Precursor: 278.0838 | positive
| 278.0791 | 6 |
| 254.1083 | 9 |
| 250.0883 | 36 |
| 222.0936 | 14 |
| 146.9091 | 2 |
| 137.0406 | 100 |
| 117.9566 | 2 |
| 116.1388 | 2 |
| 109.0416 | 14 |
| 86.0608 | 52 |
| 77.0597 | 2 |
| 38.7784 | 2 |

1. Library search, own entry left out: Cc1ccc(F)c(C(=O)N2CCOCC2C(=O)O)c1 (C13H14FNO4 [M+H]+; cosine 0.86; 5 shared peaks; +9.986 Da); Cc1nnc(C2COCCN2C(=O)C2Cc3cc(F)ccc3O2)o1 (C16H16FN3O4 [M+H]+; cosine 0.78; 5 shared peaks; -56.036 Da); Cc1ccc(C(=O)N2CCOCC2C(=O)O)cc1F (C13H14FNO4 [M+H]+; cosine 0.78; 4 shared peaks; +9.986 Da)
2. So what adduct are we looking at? [M+H-H2O]+
3. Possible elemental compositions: C8H16F3NO7 (-2.7 ppm), C14H14FNO5 (+5.0 ppm), C14H15ClFN3O (-5.7 ppm), C11H18FNO5S (-6.4 ppm), C15H13N5S (-7.0 ppm); 37 CHNOPSFCl formulas within 10 ppm
4. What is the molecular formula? C14H14FNO5
5. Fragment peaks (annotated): 250.0883 C13H13FNO3+; 137.0406 C8H6FO+; 86.0608 C4H8NO+
6. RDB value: 8
7. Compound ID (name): 4-(5-fluoro-2,3-dihydro-1-benzofuran-2-carbonyl)morpholine-3-carboxylic acid
8. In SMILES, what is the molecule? O=C(O)C1COCCN1C(=O)C1Cc2cc(F)ccc2O1
9. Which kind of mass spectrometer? Bruker timsTOF Pro 2
10. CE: 20 eV
